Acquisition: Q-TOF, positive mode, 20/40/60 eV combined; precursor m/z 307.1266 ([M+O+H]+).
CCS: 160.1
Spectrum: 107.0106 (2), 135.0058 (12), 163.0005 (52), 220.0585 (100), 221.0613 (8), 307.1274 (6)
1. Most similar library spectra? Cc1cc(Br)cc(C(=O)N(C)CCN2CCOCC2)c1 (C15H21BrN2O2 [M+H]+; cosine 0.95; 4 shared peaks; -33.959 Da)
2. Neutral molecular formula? C13H17F3N2O2
3. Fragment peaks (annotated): 220.0585 C9H9F3NO2+; 163.0005 C6H2F3O2+; 135.0058 C5H2F3O+
4. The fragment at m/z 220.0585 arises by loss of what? C4H9NO
5. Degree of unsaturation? 5
6. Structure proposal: CN(CCN1CCCC1)C(=O)c1ccoc1C(F)(F)F
7. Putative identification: N-methyl-N-[2-(pyrrolidin-1-yl)ethyl]-2-(trifluoromethyl)furan-3-carboxamide
